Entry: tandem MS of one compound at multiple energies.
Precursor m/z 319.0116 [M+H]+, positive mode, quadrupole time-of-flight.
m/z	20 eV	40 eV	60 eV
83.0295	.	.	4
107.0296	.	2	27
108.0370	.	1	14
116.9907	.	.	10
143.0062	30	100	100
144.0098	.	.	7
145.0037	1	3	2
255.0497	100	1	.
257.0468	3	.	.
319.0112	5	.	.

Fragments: 143.0062 C7H5ClF+, 108.0370 C7H5F+, 107.0296 C7H4F+
Formula: C12H9ClF2N2O2S
Smiles: O=S(=O)(Cc1ccc(F)c(Cl)c1)Nc1ccncc1F
